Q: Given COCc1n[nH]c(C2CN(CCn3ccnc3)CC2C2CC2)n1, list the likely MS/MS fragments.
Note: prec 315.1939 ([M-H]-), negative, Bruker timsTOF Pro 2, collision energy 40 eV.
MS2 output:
m/z 67.031 I 22 <C3H3N2->; m/z 106.042 I 4 <C5H4N3->; m/z 106.064 I 7 <C7H8N->; m/z 108.056 I 6 <C5H6N3->; m/z 125.059 I 3; m/z 138.067 I 49 <C6H8N3O->; m/z 146.071 I 6 <C8H8N3->; m/z 148.088 I 10 <C8H10N3->; m/z 160.090 I 5 <C9H10N3->; m/z 161.109 I 2 <C10H13N2->; m/z 178.099 I 35 <C9H12N3O->; m/z 189.113 I 3 <C10H13N4->; m/z 190.123 I 13; m/z 191.130 I 11 <C10H15N4->; m/z 192.114 I 18 <C10H14N3O->; m/z 219.127 I 3 <C11H15N4O->; m/z 221.141 I 72 <C11H17N4O->; m/z 247.157 I 16 <C13H19N4O->; m/z 284.176 I 33 <C15H20N6->; m/z 315.194 I 100 <C16H23N6O->
